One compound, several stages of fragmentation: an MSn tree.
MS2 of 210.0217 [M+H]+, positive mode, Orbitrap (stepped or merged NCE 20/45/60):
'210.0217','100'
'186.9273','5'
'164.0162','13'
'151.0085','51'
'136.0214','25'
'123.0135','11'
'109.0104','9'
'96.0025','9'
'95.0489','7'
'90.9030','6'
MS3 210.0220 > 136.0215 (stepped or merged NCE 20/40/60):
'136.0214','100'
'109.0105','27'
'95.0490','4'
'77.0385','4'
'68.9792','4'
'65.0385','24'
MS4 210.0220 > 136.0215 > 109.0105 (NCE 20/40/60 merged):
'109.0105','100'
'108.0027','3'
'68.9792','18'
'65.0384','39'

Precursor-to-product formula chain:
C9H8NO3S+ -(C2H2O3)-> C7H6NS+ -(CHN)-> C6H5S+
Q: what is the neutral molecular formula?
C9H7NO3S
Identify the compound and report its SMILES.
O=C(O)Cn1sc(=O)c2ccccc21
